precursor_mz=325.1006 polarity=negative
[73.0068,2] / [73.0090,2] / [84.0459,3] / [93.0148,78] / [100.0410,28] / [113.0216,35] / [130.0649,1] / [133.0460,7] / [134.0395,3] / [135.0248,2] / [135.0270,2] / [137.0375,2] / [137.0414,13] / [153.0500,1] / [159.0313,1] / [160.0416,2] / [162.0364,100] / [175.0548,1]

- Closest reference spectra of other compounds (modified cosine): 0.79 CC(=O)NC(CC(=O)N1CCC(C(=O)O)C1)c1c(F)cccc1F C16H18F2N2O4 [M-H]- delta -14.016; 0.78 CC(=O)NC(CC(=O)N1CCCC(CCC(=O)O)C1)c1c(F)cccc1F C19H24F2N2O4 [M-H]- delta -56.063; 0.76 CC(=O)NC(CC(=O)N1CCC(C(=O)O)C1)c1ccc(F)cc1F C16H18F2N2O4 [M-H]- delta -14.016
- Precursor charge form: [M-H]-
- Formula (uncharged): C15H16F2N2O4
- Determine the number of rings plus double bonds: 8
- Proposed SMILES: CC(=O)NC(CC(=O)NC1(C(=O)O)CC1)c1c(F)cccc1F
- MS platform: Bruker timsTOF Pro 2
- Energy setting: 60 eV
- CCS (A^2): 172.2
